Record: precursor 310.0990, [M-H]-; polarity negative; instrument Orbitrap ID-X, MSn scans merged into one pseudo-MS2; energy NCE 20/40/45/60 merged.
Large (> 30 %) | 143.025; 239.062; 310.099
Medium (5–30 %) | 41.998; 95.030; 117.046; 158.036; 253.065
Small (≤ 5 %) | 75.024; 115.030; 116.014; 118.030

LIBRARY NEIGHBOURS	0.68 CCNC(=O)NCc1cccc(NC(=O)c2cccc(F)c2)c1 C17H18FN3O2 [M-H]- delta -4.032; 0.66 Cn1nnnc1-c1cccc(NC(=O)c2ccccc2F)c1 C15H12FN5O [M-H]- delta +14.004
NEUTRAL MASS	311.1070
FORMULA	C17H14FN3O2
PRECURSOR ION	C17H13FN3O2-
DIAGNOSTIC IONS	41.998 = cyanate
GROUPS	amide; benzene ring; aryl fluoride
SMILES	CCc1nnc(-c2ccc(NC(=O)c3ccc(F)cc3)cc2)o1
